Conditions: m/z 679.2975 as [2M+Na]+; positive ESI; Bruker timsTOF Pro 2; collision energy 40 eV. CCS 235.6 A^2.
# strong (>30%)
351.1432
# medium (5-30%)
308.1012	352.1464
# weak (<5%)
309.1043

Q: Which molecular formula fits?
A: C17H20N4O3
Q: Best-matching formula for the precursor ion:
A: C34H40N8NaO6+
Q: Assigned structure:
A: COCCn1ccc(NC(=O)C2CN(C)C(=O)c3ccccc32)n1
